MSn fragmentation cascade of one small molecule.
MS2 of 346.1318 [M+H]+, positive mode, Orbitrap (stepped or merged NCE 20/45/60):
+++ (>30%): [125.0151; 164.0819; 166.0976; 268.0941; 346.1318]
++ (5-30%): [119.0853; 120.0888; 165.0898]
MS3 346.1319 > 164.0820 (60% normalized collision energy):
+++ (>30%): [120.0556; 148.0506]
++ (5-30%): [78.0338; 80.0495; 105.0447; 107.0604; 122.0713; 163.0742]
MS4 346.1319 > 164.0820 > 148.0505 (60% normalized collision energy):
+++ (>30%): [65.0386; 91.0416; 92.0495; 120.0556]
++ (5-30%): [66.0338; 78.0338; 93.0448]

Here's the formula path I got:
C18H21ClN3O2+ -(C10H11ClO)-> C8H10N3O+ -(CH4)-> C7H6N3O+
{"formula": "C18H20ClN3O2", "smiles": "CC(Cc1cccc(Cl)c1)C(=O)N1CCc2nn(C)c(=O)cc2C1"}
